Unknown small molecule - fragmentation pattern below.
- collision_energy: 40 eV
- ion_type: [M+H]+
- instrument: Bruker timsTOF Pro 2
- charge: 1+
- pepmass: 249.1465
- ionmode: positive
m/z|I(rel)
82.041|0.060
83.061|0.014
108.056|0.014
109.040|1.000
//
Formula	C11H16N6O
Smiles	CC(C)n1ncnc1CNC(=O)c1ccnn1C
